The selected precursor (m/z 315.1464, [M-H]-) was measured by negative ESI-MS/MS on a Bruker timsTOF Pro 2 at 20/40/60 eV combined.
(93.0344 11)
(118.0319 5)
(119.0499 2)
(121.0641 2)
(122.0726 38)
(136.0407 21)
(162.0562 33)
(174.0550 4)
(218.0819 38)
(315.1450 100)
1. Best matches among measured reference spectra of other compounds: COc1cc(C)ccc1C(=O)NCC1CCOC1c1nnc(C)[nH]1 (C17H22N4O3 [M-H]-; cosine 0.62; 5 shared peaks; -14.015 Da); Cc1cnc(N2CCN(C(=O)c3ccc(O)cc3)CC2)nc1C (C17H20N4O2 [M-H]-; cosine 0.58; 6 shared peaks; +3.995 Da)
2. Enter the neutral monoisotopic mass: 316.1535
3. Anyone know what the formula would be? C16H20N4O3
4. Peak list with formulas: 218.0819 C12H12NO3-, 174.0550 C10H8NO2-, 162.0562 C9H8NO2-, 136.0407 C7H6NO2-, 122.0726 C6H8N3-, 93.0344 C6H5O-
5. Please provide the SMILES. COc1ccccc1C(=O)NCC1CCC(c2nc(C)n[nH]2)O1
